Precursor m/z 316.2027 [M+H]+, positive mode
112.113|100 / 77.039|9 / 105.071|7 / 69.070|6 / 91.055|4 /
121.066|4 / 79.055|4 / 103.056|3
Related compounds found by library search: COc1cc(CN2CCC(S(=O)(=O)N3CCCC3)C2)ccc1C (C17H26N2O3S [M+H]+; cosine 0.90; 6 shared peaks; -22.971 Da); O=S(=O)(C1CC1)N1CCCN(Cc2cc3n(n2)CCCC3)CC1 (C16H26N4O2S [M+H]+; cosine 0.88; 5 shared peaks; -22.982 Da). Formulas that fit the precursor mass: C18H25N3O2 (+2.4 ppm), C12H27F2N3O4 (-4.9 ppm), C15H29N3O2S (-8.3 ppm), C15H26F5N (-9.9 ppm); 18 CHNOPSFCl formulas within 10 ppm. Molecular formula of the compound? C18H25N3O2. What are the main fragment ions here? 121.066 C8H9O+; 112.113 C7H14N+; 105.071 C8H9+; 103.056 C8H7+; 91.055 C7H7+; 79.055 C6H7+; 77.039 C6H5+; 69.070 C5H9+. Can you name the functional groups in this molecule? tertiary amine, benzene ring. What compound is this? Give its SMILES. c1c(C)cc(C)cc1OCc1noc(CN(C)C2CCCC2)n1. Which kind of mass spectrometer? Bruker timsTOF Pro 2. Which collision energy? 60 eV. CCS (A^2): 176.7.
